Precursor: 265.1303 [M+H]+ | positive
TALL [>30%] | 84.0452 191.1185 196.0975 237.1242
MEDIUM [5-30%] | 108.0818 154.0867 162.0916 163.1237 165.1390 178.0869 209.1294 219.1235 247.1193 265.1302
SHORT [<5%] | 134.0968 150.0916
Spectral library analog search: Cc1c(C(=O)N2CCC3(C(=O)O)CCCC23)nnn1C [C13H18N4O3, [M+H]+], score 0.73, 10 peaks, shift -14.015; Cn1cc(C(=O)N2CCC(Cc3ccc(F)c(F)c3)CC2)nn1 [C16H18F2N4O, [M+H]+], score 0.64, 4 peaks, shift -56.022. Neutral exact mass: 264.1222. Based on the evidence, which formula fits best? C12H16N4O3. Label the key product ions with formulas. 247.1193 C12H15N4O2+; 219.1235 C11H15N4O+; 154.0867 C8H12NO2+; 108.0818 C7H10N+; 84.0452 C4H6NO+. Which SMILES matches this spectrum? Cn1cc(C(=O)N2CCC3(C(=O)O)CCCC23)nn1. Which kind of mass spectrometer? Bruker timsTOF Pro 2. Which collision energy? 20 eV. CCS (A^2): 158.3.
